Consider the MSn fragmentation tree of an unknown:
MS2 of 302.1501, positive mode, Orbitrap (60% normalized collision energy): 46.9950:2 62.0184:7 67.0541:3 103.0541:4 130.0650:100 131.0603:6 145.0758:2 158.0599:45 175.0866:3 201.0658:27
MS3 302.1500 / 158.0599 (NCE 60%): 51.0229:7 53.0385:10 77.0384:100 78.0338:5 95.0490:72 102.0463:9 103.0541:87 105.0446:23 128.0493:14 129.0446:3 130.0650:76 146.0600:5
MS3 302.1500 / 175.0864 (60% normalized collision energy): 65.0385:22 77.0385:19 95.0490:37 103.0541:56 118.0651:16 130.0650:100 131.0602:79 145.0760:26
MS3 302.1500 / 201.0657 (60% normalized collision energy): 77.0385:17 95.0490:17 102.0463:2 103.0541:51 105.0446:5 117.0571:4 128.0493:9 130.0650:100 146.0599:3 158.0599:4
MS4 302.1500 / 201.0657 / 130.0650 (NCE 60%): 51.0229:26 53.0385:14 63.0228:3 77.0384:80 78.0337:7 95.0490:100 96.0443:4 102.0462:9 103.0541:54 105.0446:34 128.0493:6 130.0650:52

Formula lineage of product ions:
C16H20N3O3+, minus C6H12N2O2 gives C10H8NO+
C16H20N3O3+, minus C6H9NO2 gives C10H11N2O+
C16H20N3O3+, minus C5H11NO gives C11H9N2O2+, minus C2HNO2 gives C9H8N+
Q: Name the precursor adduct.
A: [M+H]+
Q: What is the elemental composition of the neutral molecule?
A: C16H19N3O3
Q: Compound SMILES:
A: O=C(NCc1cccnc1-c1ccco1)NC1CCOCC1
